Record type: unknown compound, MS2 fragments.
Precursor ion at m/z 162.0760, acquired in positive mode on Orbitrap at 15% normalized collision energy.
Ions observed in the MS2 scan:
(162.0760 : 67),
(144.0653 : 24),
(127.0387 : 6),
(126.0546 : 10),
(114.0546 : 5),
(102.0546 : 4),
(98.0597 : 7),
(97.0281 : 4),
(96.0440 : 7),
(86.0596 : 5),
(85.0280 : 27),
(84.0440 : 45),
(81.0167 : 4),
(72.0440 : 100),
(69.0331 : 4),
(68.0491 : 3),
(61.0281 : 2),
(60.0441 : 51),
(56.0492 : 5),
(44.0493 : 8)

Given [M+H-H2O]+, one obtains M = 162.0760 + 17.0033 = 179.0793 Da.
Searching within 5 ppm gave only C6H13NO5 (-0.5 ppm, RDBE 1), so the assignment is unambiguous.
Main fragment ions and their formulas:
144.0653 C6H10NO3+, loss of water (H2O)
85.0280 C4H5O2+, loss of C2H7NO2
84.0440 C4H6NO+, loss of C2H6O3
72.0440 C3H6NO+, loss of C3H6O3
60.0441 C2H6NO+, loss of C4H6O3
Fragment-to-structure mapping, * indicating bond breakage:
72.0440 *C(N)C(*)C=O
Classification: Organic oxygen compounds > Organooxygen compounds
Taken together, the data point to Kanosamine (C6H13NO5; C(O)(C(O)CO)C(N)C(O)C=O).
Spatial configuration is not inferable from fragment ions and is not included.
